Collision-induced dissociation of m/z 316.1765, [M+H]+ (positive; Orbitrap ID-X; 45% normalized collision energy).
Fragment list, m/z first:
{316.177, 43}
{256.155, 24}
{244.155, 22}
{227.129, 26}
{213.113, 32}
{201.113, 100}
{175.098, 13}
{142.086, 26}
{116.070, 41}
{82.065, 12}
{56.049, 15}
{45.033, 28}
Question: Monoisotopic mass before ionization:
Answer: 315.1695
Question: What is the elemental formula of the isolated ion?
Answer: C16H22N5O2+
Question: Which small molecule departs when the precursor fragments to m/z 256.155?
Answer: C2H4O2
Question: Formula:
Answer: C16H21N5O2
Question: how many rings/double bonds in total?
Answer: 9
Question: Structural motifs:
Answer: amide; methoxy; aniline nitrogen; piperazine; pyrimidine
Question: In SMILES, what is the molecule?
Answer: N1(C(=O)COC)CCN(c2cc(-n3cccc3)nc(C)n2)CC1
